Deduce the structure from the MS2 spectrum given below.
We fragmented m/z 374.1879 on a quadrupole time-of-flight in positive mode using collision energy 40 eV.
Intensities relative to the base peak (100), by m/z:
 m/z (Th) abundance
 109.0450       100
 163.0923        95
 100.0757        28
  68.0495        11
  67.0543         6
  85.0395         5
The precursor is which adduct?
[M+H]+
Formula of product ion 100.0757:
C5H10NO+
What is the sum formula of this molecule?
C20H24FN3O3
Annotated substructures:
amide, methoxy, benzene ring, pyrrolidine, aryl fluoride
SMILES:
COC1CC(c2nnc(C)o2)N(C(=O)C2(c3cccc(F)c3)CCCC2)C1
What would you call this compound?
2-[(2R,4S)-1-[1-(3-fluorophenyl)cyclopentanecarbonyl]-4-methoxypyrrolidin-2-yl]-5-methyl-1,3,4-oxadiazole
